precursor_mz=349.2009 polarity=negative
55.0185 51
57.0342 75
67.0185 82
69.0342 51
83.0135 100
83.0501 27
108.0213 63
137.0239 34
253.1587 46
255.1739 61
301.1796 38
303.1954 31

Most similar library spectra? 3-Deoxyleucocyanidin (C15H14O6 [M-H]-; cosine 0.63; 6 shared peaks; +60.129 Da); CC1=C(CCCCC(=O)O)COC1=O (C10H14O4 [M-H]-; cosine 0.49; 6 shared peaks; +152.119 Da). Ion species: [M-H]-. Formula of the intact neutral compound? C20H30O5. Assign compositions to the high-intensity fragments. 255.1739 C18H23O-; 108.0213 C6H4O2-; 83.0135 C4H3O2-; 67.0185 C4H3O-; 57.0342 C3H5O-. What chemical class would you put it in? Lipids and lipid-like molecules > Prenol lipids > Terpene lactones. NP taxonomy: Terpenoids / Diterpenoids. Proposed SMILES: C=C1CCC2C(C)(CO)C(O)CCC2(C)C1CC(O)C1=CCOC1=O. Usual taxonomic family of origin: Acanthaceae. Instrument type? Orbitrap ID-X. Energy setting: NCE 60%.
